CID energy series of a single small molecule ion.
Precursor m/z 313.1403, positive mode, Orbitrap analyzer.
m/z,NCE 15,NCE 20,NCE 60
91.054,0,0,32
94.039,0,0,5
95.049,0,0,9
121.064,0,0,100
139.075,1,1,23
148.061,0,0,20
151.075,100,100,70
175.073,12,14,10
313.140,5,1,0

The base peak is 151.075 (C9H11O2+) when the collision energy is low and 121.064 (C8H9O+) when it is high.
Q: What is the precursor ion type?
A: [M+H]+
Q: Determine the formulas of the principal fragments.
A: 175.073 C7H7N6+; 151.075 C9H11O2+; 148.061 C6H6N5+; 139.075 C8H11O2+; 121.064 C8H9O+; 91.054 C7H7+
Q: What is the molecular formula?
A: C15H16N6O2
Q: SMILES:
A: c1ncnn1-c1cc(NCc2ccc(OC)cc2OC)ncn1
